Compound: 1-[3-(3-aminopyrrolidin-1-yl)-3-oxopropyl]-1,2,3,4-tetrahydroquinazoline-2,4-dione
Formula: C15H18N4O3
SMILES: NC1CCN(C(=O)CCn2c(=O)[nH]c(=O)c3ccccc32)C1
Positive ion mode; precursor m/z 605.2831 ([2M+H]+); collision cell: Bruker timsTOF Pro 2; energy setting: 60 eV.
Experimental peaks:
{"ms2": {"217.060": [100, "C11H9N2O3+"], "175.052": [57, "C9H7N2O2+"], "141.102": [35, "C7H13N2O+"], "87.092": [29, "C4H11N2+"], "303.146": [19, "C15H19N4O3+"], "132.045": 11}}
CCS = 225.4
